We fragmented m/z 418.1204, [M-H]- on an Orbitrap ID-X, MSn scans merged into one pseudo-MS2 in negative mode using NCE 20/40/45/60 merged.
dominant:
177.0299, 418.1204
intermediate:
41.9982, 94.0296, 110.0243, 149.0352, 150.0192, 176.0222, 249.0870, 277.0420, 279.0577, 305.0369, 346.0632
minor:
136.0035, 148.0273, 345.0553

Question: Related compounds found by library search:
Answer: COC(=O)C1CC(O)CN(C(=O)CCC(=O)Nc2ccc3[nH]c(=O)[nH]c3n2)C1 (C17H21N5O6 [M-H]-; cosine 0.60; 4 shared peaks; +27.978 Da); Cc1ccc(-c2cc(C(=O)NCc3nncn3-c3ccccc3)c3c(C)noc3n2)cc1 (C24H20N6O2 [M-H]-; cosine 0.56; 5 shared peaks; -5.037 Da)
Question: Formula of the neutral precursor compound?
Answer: C20H19F2N3O5
Question: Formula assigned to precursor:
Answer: C20H18F2N3O5-
Question: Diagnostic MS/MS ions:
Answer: 41.9982 = cyanate
Question: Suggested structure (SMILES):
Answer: CC1CCOC2Cn3cc(C(=O)NCc4ccc(F)cc4F)c(=O)c(O)c3C(=O)N12
Question: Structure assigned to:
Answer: Dolutegravir
